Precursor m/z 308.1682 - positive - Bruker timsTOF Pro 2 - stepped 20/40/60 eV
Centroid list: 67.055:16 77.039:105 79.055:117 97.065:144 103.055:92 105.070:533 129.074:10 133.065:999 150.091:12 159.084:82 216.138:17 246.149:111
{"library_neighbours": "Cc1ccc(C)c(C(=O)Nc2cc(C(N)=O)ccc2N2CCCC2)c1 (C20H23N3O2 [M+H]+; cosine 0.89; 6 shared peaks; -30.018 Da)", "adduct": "[M+H]+", "formula": "C17H25NO2S", "precursor_ion": "C17H26NO2S+", "fragments": "246.149 C15H20NO2+; 133.065 C9H9O+; 105.070 C8H9+; 97.065 C6H9O+; 79.055 C6H7+", "diagnostic_ions": "77.039 = phenyl", "smiles": "CCSC1(CNC(=O)c2c(C)cccc2C)CCOCC1"}
